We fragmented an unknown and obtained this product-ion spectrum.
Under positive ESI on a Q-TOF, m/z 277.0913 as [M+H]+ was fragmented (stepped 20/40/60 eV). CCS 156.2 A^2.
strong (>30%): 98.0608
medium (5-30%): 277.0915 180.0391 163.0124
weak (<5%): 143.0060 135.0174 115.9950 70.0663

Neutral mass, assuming [M+H]+: 277.0913 - 1.0073 = 276.0840 Da.
30 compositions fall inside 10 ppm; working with C10H11F3N4O2 (+2.2 ppm; RDBE 6).
Sub-formulas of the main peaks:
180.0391 C5H5F3N3O+, loss of C5H7NO
163.0124 C5H2F3N2O+, loss of C5H10N2O
98.0608 C5H8NO+, loss of C5H4F3N3O
So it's c1(C(=O)NC2CC(=O)N(C)C2)nc[nH]c1C(F)(F)F, which fits C10H11F3N4O2.
